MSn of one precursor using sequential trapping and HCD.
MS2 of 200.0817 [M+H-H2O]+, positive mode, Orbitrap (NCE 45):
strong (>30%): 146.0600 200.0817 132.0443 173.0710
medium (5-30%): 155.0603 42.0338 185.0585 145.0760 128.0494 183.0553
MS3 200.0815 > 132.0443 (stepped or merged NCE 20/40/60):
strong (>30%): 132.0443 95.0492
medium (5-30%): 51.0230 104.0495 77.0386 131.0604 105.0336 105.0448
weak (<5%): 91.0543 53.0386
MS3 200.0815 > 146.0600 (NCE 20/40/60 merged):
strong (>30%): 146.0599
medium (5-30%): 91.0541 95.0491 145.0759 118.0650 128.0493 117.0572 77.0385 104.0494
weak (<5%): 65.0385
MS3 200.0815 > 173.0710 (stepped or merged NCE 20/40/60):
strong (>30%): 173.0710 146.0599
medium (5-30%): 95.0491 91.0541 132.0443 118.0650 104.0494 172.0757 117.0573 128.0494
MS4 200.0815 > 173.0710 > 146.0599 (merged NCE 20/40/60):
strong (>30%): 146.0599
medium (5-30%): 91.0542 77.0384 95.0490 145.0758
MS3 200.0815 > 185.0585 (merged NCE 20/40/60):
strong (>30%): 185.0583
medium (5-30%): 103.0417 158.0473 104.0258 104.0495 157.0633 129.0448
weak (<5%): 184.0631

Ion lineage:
C11H10N3O+ -(C2H2N2)-> C9H8NO+
C11H10N3O+ -(CHN)-> C10H9N2O+ -(CHN)-> C9H8NO+
C11H10N3O+ -(CH3)-> C10H7N3O+
1. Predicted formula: C11H11N3O2
2. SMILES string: Cn1cc(Nc2ccccc2)c(C(=O)O)n1
